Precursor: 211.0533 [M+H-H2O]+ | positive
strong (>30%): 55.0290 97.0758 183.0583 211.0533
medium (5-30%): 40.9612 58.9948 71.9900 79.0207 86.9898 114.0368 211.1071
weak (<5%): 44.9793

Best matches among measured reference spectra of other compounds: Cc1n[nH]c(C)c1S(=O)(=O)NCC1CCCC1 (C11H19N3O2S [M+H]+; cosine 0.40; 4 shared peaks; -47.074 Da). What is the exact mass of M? 228.0569. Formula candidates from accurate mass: C9H12N2O3S (-1.2 ppm), C7H6F2N6O (-2.3 ppm), C9H9F5O (-3.4 ppm), C6H10F2N2O5 (+3.6 ppm), C17H8O (-4.1 ppm); 10 CHNOPSFCl formulas within 5 ppm. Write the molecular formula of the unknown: C9H12N2O3S. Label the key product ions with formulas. 183.0583 C8H11N2OS+, 97.0758 C5H9N2+, 55.0290 C2H3N2+. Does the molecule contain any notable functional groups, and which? carboxylic acid, thioether, pyrrolidine. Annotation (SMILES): O=C(O)CC1SC(N2CCCC2)=NC1=O. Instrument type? Orbitrap ID-X, MSn scans merged into one pseudo-MS2. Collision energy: NCE 20/30/40/60 merged.
